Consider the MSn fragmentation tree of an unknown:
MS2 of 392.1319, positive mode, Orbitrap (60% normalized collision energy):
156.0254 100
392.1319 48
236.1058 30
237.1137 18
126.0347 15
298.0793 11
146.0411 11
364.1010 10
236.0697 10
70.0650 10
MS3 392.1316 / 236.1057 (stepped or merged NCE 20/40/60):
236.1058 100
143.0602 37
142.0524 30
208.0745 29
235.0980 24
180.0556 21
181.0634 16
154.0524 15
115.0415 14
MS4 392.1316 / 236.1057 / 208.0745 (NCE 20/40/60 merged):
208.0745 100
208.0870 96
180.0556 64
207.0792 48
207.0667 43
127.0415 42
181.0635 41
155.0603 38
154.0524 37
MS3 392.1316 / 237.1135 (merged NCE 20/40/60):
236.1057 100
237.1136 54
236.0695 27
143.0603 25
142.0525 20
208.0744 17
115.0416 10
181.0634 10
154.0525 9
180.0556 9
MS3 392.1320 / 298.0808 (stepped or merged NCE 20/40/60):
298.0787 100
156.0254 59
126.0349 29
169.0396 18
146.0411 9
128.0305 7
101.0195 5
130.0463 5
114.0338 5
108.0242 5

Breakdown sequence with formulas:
C21H16F2N5O+, minus C7H4F2NO gives C14H12N4+, minus C2H4 gives C12H8N4+
C21H16F2N5O+, minus C7H3F2NO gives C14H13N4+
1. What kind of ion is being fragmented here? [M+H]+
2. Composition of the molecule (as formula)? C21H15F2N5O
3. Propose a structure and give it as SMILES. Nc1ccc(F)c(C(=O)c2c[nH]c3ncc(-c4cnc(C5CC5)nc4)cc23)c1F
